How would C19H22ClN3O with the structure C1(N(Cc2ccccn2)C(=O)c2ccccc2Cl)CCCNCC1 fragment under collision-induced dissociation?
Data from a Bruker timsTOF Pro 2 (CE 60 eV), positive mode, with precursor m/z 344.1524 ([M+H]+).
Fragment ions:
m/z | 相対強度
138.994 | 100
110.999 | 81
98.096 | 78
92.050 | 7
75.023 | 6
79.054 | 5
83.074 | 3
76.032 | 3
73.007 | 3
70.065 | 2
126.092 | 2
81.071 | 2
